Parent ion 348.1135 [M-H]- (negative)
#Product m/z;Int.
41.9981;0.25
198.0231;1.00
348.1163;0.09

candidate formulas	C15H19N5O3S (-0.2 ppm), C13H21FN3O5P (+1.4 ppm), C15H16F5N3O (-1.7 ppm); 42 CHNOPSFCl formulas within 5 ppm
formula	C15H19N5O3S
fragments	198.0231 C8H8NO3S-, 41.9981 CNO-
groups	amide, sulfonamide, benzene ring, pyrrolidine
smiles	Cn1cnnc1C1CCCN1S(=O)(=O)c1ccc(C)c(C(N)=O)c1
name	2-methyl-5-{[2-(4-methyl-4H-1,2,4-triazol-3-yl)pyrrolidin-1-yl]sulfonyl}benzamide
instrument	Orbitrap ID-X
collision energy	20% (normalized)
